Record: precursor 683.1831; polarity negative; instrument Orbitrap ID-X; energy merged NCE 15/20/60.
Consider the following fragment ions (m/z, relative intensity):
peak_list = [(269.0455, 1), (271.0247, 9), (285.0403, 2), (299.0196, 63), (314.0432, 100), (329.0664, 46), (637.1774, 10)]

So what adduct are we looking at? [M+HCOO]-. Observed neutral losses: CH2O2 (formic acid from the adduct) to 637.1774. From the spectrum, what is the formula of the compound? C29H34O16. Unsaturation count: 13. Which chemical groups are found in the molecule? phenol; alcohol; methoxy; glycoside; benzene ring. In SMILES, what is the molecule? O1C(C)C(O)C(O)C(O)C1OCC1OC(Oc2c(-c3ccc(OC)c(O)c3)oc3cc(OC)cc(O)c3c2=O)C(O)C(O)C1O. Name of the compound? Ombuoside.
